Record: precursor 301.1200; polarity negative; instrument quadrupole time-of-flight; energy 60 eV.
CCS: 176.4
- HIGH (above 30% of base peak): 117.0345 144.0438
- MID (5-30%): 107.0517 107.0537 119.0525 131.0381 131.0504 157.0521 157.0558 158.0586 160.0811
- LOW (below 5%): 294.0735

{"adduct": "[M-H]-", "formula": "C16H18N2O4", "smiles": "CN(Cc1cc2ccccc2o1)C(=O)C1CCC(C(=O)O)N1"}
